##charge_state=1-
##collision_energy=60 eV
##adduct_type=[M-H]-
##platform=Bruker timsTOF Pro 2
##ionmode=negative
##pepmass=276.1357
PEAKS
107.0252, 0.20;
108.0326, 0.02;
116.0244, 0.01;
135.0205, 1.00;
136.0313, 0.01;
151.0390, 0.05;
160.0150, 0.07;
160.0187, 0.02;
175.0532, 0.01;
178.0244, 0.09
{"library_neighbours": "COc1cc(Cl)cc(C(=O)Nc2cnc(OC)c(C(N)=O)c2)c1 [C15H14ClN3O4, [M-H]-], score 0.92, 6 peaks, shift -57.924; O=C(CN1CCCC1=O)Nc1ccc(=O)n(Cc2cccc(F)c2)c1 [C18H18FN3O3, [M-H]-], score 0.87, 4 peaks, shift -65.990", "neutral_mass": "277.1426", "candidate_formulas": "C14H19N3O3 (+1.2 ppm), C12H21F2N3S (+2.0 ppm), C12H24NO4P (-4.8 ppm); 11 CHNOPSFCl formulas within 10 ppm", "formula": "C14H19N3O3", "fragments": "178.0244 C7H4N3O3-, 135.0205 C6H3N2O2-, 107.0252 C5H3N2O-", "smiles": "COc1ncc(NC(=O)C2CCCCC2)cc1C(N)=O"}
